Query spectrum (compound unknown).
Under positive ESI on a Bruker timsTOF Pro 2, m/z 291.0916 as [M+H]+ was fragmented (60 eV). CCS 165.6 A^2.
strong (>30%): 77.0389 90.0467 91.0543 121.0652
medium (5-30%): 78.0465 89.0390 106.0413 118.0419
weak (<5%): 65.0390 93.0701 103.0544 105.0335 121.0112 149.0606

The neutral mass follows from [M+H]+ as 291.0916 - 1.0073 = 290.0843 Da.
Of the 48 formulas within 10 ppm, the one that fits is C13H14N4O2S (+2.0 ppm, RDBE 9).
Annotated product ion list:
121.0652 C8H9O+, loss of C5H6N4OS
91.0543 C7H7+, loss of C6H8N4O2S; benzyl/tropylium
90.0467 C7H6+, loss of C6H9N4O2S
78.0465 C6H6+, loss of C7H9N4O2S
77.0389 C6H5+, loss of C7H10N4O2S; phenyl
Substructure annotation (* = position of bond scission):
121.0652 *Cc1ccc(C(*)=O)cc1
91.0543 *Cc1ccc(*)cc1
90.0467 *Cc1ccc(*)cc1
78.0465 *c1ccc(*)cc1
All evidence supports C13H14N4O2S with the connectivity COC(=O)c1ccc(CSc2nnnn2C2CC2)cc1.
